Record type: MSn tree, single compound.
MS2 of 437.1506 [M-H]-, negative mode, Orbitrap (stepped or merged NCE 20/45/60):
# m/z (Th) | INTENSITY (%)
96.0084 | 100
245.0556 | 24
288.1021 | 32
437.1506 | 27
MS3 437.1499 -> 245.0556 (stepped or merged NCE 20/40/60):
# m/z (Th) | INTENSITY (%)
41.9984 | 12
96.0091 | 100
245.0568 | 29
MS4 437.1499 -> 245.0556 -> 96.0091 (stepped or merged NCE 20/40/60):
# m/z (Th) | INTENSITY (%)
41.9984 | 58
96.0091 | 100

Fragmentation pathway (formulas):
C27H21N2O4- -(C15H12)-> C12H9N2O4- -(C8H7NO2)-> C4H2NO2-
- What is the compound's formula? C27H22N2O4
- Structure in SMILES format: c1cccc2c1C1c3ccccc3C2(C)C2C(=O)N(NC(=O)c3ccc(OC)cc3)C(=O)C12
